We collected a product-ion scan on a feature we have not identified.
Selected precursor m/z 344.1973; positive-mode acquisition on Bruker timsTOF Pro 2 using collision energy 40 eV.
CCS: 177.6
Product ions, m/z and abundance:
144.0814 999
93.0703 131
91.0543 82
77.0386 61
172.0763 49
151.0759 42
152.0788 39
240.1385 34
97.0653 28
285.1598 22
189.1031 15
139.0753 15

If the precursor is [M+H]+, then M = 344.1973 - 1.0073 = 343.1900 Da.
38 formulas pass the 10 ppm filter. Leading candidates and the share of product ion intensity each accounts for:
C19H25N3O3 +1.3 ppm, 97%
C12H22FN9O2 +5.8 ppm, 97%
C15H21N9O +9.1 ppm, 97%
Tie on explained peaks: C19H25N3O3 vs C15H21N9O. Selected C19H25N3O3 at +1.3 ppm, RDBE 9.
Proposed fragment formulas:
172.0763 C11H10NO+, loss of C8H16N2O2
144.0814 C10H10N+, loss of C9H16N2O3
93.0703 C7H9+, loss of C12H17N3O3
91.0543 C7H7+, loss of C12H19N3O3
77.0386 C6H5+, loss of C13H21N3O3; phenyl
Give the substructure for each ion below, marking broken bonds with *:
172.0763 *C(=O)Cn1cc(C)c2ccccc21
144.0814 *Cn1cc(C)c2ccccc21
The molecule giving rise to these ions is Cc1cn(CC(=O)NC(CC(N)=O)C2CCOCC2)c2ccccc12 (C19H25N3O3).
